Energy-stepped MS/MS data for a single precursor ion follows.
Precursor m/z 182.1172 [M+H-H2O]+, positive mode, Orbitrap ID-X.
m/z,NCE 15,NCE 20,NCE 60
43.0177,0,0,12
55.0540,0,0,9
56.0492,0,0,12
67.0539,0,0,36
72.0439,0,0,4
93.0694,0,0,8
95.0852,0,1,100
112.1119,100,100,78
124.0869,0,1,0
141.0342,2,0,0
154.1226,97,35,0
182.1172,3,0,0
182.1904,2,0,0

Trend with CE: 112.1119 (C7H14N+) dominant early, 95.0852 (C7H11+) dominant late.
1. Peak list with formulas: 154.1226 C9H16NO+, 112.1119 C7H14N+, 95.0852 C7H11+, 67.0539 C5H7+, 56.0492 C3H6N+, 43.0177 C2H3O+
2. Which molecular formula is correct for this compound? C10H17NO3
3. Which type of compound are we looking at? Organic acids and derivatives / Carboxylic acids and derivatives
4. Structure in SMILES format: CC(=O)NC1(C(=O)O)CCC(C)CC1
5. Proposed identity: 1-acetamido-4-methylcyclohexane-1-carboxylic acid
